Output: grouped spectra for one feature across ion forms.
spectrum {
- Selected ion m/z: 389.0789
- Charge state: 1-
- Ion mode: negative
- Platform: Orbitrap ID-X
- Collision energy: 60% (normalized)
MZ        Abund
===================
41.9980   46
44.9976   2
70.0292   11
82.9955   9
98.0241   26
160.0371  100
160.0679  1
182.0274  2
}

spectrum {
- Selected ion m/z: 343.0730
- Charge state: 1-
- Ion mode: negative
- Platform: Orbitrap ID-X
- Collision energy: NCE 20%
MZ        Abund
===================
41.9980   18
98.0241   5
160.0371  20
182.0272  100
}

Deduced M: 344.0807 from 389.0789 as [M+HCOO]-, 344.0803 from 343.0730 as [M-H]-.
1. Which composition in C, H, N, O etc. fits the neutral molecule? C15H15F3N2O2S
2. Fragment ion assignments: from the [M+HCOO]- precursor, 98.0241 C4H4NO2-, 70.0292 C3H4NO-, 41.9980 CNO-
3. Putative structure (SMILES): CC(O)(CNC(=O)Nc1cccc(C(F)(F)F)c1)c1cccs1
